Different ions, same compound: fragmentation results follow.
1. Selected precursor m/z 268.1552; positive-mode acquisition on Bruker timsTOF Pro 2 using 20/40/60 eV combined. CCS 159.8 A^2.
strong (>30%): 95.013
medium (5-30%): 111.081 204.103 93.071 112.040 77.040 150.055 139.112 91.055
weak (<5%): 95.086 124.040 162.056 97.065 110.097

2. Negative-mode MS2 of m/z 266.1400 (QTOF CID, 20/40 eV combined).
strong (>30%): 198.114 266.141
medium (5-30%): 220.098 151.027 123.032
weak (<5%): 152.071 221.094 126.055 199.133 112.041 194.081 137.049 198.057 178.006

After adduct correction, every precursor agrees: 267.1479 from 268.1552 as [M+H]+; 267.1473 from 266.1400 as [M-H]-.
Give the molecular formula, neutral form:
C14H21NO4
Give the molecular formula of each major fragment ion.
from the [M-H]- precursor, 220.098 C12H14NO3-; 198.114 C10H16NO3-; 152.071 C8H10NO2-; 151.027 C7H5NO3-; 123.032 C6H5NO2-
Predicted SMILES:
CCOC1CC(O)(CNC(=O)c2ccco2)C1(C)C
Name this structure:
N-[(3-ethoxy-1-hydroxy-2,2-dimethylcyclobutyl)methyl]furan-2-carboxamide
